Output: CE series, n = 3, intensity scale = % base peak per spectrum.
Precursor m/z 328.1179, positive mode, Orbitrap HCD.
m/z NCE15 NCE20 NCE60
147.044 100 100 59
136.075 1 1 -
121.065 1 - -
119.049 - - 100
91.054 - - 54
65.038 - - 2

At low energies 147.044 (C9H7O2+) dominates the spectrum; 119.049 (C8H7O+) does so at high energies.
1. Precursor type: [M+H]+
2. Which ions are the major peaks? 147.044 C9H7O2+, 119.049 C8H7O+, 91.054 C7H7+
3. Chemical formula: C18H17NO5
4. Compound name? (2S)-3-(4-hydroxyphenyl)-2-[3-(4-hydroxyphenyl)prop-2-enamido]propanoic acid
5. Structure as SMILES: O=C(C=Cc1ccc(O)cc1)NC(Cc1ccc(O)cc1)C(=O)O
6. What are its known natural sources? Theobroma cacao, Allium atroviolaceum
